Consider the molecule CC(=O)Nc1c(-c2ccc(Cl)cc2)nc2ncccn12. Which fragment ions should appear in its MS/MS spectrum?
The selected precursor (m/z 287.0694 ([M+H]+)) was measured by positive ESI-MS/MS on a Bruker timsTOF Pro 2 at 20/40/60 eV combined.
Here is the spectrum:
- major (over 30%): 287.070; 218.049
- moderate (5 to 30%): 245.059; 79.029; 80.037; 150.011; 106.040; 244.052; 246.056; 210.090; 209.082
- minor (up to 5%): 165.021; 182.072; 138.011
CCS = 163.7
